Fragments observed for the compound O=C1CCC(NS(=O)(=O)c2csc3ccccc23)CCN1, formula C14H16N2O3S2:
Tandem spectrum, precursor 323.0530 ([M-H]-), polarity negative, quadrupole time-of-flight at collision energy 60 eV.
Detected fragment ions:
[
77.9657 ... 34 = NO2S-
96.0459 ... 21 = C5H6NO-
133.0113 ... 100 = C8H5S-
135.0267 ... 3 = C8H7S-
137.0054 ... 2
147.0153 ... 4
148.0221 ... 5
211.9846 ... 18 = C8H6NO2S2-
]
Collision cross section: 171.4
